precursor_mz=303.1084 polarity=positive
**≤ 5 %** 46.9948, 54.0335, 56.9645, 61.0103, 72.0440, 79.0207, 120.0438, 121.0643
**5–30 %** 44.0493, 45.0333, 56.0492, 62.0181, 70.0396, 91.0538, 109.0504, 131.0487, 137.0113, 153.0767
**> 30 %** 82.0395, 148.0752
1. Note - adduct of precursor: [M+H]+
2. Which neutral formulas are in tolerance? C12H16F2N4OS (-0.5 ppm), C14H14N4O4 (-1.3 ppm), C13H22Cl2F2O (-1.5 ppm), C9H15ClN8O2 (+1.6 ppm), C14H20ClFN2S (-2.8 ppm); 22 CHNOPSFCl formulas within 5 ppm
3. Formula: C14H14N4O4
4. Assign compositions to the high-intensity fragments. 153.0767 C6H9N4O+, 148.0752 C9H10NO+, 109.0504 C4H5N4+, 82.0395 C3H4N3+, 44.0493 C2H6N+
5. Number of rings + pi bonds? 10
6. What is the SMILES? O=C(O)C1c2ccccc2OCCN1C(=O)Cn1nccn1
7. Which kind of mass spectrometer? Orbitrap ID-X
8. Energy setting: NCE 60%
